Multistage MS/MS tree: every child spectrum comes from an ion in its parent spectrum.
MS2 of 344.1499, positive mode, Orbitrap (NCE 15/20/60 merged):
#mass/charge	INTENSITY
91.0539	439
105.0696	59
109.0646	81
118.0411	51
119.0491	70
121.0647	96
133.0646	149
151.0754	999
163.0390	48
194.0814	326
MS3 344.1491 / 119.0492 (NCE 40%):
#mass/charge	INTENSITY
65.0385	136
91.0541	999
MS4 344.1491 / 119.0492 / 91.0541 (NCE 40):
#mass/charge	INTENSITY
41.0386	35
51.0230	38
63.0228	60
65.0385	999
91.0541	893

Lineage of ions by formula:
C19H22NO5+, minus C11H15NO4 gives C8H7O+, minus CO gives C7H7+
Note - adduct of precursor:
[M+H]+
Formula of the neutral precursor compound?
C19H21NO5
Structure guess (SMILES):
COc1ccc(C(CO)N(C)C(=O)c2cc(C(=O)O)ccc2C)cc1
